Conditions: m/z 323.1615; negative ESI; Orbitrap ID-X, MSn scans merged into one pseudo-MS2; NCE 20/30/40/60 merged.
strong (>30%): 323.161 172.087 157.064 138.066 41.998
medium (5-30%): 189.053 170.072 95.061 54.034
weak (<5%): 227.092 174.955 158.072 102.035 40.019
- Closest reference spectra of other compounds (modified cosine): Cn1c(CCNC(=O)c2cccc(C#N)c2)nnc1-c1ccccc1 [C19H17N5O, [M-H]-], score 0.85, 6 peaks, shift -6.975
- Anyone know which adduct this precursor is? [M-H]-
- Suggest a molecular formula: C17H20N6O
- Identify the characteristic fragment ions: 41.998 = cyanate
- Degrees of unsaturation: 11
- Propose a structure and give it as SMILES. n1(C)c(CCNC(=O)c2cc(C)nn2C)nnc1-c1ccccc1
